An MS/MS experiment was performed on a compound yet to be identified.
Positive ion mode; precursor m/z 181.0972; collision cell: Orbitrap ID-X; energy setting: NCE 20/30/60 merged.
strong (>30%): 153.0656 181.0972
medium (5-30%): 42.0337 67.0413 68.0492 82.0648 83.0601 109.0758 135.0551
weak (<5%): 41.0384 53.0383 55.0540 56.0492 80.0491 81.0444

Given [M+H]+, one obtains M = 181.0972 - 1.0073 = 180.0899 Da.
Just C9H12N2O2 matches inside 5 ppm; mass error +0.3 ppm, RDBE 5.
Observed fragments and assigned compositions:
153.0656 C7H9N2O2+, loss of ethylene (C2H4)
135.0551 C7H7N2O+, loss of C2H6O
109.0758 C6H9N2+, loss of C3H4O2
83.0601 C4H7N2+, loss of C5H6O2
55.0540 C4H7+, loss of C5H6N2O2
Annotated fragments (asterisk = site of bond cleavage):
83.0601 *c1cnn(C)c1*
55.0540 *C1CCC1
Formula C9H12N2O2 - structure Cn1ncc(C(=O)O)c1C1CCC1.
